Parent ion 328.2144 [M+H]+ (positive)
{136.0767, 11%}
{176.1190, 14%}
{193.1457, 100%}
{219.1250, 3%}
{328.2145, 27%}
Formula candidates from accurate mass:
C16H30N3O2P (-1.3 ppm), C12H27F2N5O3 (-3.3 ppm), C18H25N5O (+3.7 ppm), C13H25F4N5 (+7.7 ppm); 15 CHNOPSFCl formulas within 10 ppm
Suggest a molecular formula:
C18H25N5O
Suggested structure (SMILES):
CCCc1[nH]ccc1C(=O)N1CCCC1c1ccc(N(C)C)nn1
Putative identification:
N,N-dimethyl-6-[1-(2-propyl-1H-pyrrole-3-carbonyl)pyrrolidin-2-yl]pyridazin-3-amine
Instrument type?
Bruker timsTOF Pro 2
Collision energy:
20 eV
CCS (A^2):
182.2
